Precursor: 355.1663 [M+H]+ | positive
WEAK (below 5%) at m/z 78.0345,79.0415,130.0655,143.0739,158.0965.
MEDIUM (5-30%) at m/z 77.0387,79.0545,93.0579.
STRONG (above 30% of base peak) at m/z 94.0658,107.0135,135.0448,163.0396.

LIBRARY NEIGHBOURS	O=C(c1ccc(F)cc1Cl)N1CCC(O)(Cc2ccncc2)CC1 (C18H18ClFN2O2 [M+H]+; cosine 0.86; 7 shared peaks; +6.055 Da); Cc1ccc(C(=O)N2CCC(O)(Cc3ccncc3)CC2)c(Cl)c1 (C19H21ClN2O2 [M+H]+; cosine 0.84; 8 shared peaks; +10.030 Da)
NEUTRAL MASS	354.1580
FORMULA	C20H22N2O4
FRAGMENTS	163.0396 C9H7O3+; 135.0448 C8H7O2+; 94.0658 C6H8N+
RDBE	11
SMILES	O=C(c1ccc2c(c1)OCCO2)N1CCC(O)(Cc2ccncc2)CC1
INSTRUMENT	Bruker timsTOF Pro 2
COLLISION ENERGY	60 eV
CCS	194.5
